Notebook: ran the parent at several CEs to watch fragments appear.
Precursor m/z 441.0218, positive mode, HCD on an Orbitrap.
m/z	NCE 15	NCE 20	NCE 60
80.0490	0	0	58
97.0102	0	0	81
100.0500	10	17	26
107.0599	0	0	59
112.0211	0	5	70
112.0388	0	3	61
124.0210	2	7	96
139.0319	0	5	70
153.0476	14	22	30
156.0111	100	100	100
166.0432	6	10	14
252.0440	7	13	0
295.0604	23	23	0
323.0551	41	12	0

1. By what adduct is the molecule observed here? [M+H]+
2. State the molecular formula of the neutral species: C13H12N8O4S3
3. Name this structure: Ceftezole
4. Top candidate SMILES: O=C(Cn1cnnn1)NC1C(=O)N2C(C(=O)O)=C(CSc3nncs3)CSC12
